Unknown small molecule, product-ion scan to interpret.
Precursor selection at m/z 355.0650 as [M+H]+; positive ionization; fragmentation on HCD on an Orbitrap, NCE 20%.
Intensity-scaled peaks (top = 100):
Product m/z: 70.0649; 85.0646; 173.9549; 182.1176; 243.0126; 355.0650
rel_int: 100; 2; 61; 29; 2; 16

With [M+H]+ as the ion type, we get M = 355.0650 - 1.0073 = 354.0577.
The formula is C15H19BrN2O3 (-0.5 ppm, RDBE 7).
The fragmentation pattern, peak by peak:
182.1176 C10H16NO2+, loss of C5H4BrNO
173.9549 C5H5BrNO+, loss of C10H15NO2
70.0649 C4H8N+, loss of C11H12BrNO3; pyrrolinium (proline/pyrrolidine immonium)
Putative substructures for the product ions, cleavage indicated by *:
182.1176 *C1CCN(C(=O)C2CCOCC2)C1
173.9549 *Oc1ccncc1Br
70.0649 *C1CCN(*)C1
Note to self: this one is O=C(C1CCOCC1)N1CCC(Oc2ccncc2Br)C1, C15H19BrN2O3.
A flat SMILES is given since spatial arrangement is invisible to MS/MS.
